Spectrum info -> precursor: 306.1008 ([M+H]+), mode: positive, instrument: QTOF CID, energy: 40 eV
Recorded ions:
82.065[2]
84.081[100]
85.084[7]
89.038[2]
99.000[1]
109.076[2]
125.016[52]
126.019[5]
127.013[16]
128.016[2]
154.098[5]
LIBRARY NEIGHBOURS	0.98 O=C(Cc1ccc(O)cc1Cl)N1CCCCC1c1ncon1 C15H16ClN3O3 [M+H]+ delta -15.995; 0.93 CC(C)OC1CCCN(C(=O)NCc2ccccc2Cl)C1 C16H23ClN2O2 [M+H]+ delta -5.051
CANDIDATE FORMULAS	C15H16ClN3O2 (+1.4 ppm), C12H20Cl2F3N (+3.4 ppm), C8H18F3N5S2 (-6.7 ppm), C8H12F5N5O2 (+7.9 ppm); 50 CHNOPSFCl formulas within 10 ppm
FORMULA	C15H16ClN3O2
PRECURSOR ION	C15H17ClN3O2+
SMILES	O=C(Cc1cccc(Cl)c1)N1CCCCC1c1ncon1
